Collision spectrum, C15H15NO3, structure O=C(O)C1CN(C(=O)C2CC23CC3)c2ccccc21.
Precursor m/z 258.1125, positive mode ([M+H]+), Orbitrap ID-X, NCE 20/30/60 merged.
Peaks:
Abundant, > 30 %: [67.0540 [C5H7+] 95.0489 [C6H7O+] 258.1121 [C15H16NO3+]]
Less abundant, 5–30 %: [65.0383 [C5H5+] 67.0175 [C4H3O+] 91.0539 [C7H7+] 116.0491 [C8H6N+] 118.0648 [C8H8N+] 154.0647 [C11H8N+] 155.0726 [C11H9N+] 156.0804 [C11H10N+] 170.0962 [C12H12N+] 184.1119 [C13H14N+] 186.1275 [C13H16N+] 212.1069 [C14H14NO+] 230.1174 [C14H16NO2+]]
